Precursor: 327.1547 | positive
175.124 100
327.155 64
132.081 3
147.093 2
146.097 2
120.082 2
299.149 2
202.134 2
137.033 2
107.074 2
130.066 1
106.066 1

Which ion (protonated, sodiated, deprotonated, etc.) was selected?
[M+H]+
Possible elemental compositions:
C14H17F3N6 (+2.3 ppm), C16H18N6O2 (-5.2 ppm), C18H21F3O2 (-6.0 ppm), C15H22F4O3 (-9.5 ppm); 44 CHNOPSFCl formulas within 10 ppm
Which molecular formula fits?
C14H17F3N6
Product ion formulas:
175.124 C11H15N2+, 132.081 C9H10N+
Contained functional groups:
tertiary amine; pyridine; piperidine; trifluoromethyl
Structure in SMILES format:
FC(F)(F)Cn1nnnc1CN1CCCC(c2ccncc2)C1
Instrument:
Bruker timsTOF Pro 2
Which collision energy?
20 eV
Collision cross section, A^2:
173.2
